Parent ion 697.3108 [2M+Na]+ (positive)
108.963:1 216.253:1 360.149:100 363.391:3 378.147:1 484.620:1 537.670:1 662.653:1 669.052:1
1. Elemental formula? C17H21F2N3O2
2. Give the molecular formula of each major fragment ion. 360.149 C17H21F2N3NaO2+
3. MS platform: Bruker timsTOF Pro 2
4. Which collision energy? 60 eV
5. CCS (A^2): 240.8
